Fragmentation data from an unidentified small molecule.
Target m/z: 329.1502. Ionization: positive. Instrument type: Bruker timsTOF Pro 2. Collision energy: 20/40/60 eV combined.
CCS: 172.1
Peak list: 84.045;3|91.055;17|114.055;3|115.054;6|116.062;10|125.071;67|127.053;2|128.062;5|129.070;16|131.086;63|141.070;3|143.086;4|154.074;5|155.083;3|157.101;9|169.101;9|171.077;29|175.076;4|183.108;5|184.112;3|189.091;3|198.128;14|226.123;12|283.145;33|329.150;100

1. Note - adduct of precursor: [M+H]+
2. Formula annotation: C18H20N2O4
3. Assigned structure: Cn1c(COC(=O)Cc2ccc3c(c2)CCC3)cc(=O)n(C)c1=O
